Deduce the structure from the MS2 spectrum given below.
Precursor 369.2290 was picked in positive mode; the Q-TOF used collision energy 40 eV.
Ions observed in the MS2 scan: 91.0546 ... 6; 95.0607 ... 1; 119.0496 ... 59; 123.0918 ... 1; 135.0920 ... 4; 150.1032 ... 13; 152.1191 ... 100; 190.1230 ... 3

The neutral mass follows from [M+H]+ as 369.2290 - 1.0073 = 368.2217 Da.
41 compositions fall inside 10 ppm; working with C21H28N4O2 (+1.4 ppm; RDBE 10).
MS2 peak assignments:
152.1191 C8H14N3+, loss of C13H15NO2
150.1032 C8H12N3+, loss of C13H17NO2
135.0920 C8H11N2+, loss of C13H18N2O2
119.0496 C8H7O+, loss of C13H22N4O
91.0546 C7H7+, loss of C14H22N4O2
Fragmentation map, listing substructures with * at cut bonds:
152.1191 *N1CCC(c2ccn[nH]2)CC1
150.1032 *N1CCC(c2ccn[nH]2)CC1
135.0920 *CCC(CC*)c1ccn[nH]1
119.0496 *C(=O)c1ccccc1C
The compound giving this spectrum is 2-methyl-N-{3-methyl-1-oxo-1-[4-(1H-pyrazol-5-yl)piperidin-1-yl]butan-2-yl}benzamide, C21H28N4O2, SMILES O=C(C(NC(=O)c1ccccc1C)C(C)C)N1CCC(c2ccn[nH]2)CC1.
